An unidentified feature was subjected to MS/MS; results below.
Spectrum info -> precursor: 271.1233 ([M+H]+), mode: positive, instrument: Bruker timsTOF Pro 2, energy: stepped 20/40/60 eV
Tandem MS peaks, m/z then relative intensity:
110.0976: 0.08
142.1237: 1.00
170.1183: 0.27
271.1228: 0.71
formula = C11H18N4O2S
name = 2-[3-(methoxymethyl)piperidin-1-yl]-N-(1,3,4-thiadiazol-2-yl)acetamide
smiles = COCC1CCCN(CC(=O)Nc2nncs2)C1
